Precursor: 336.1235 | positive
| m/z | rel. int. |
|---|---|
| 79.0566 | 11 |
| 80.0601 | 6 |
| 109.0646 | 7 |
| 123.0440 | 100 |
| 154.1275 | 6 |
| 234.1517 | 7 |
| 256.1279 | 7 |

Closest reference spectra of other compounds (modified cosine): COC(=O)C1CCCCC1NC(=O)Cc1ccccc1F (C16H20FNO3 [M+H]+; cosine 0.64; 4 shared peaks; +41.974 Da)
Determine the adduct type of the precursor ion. [M+Na]+
Top-ranked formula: C15H23NO4S
Structure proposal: Cc1cc(C)c(C(=O)N(C)C2CCCCC2S(C)(=O)=O)o1
Instrument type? Bruker timsTOF Pro 2
CE: 40 eV
CCS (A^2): 176.8
